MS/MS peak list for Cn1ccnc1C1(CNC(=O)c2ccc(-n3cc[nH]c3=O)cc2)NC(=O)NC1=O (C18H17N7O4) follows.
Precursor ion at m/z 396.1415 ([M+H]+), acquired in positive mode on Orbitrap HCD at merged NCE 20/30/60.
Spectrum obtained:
(110.071 22%) C5H8N3+, (116.049 9%) C8H6N+, (117.057 3%) C8H7N+
(131.060 8%) C8H7N2+, (132.044 2%) C8H6NO+, (138.066 2%) C6H8N3O+
(159.055 22%) C9H7N2O+, (177.066 3%), (181.072 31%) C7H9N4O2+
(187.050 100%) C10H7N2O2+, (396.141 9%) C18H18N7O4+
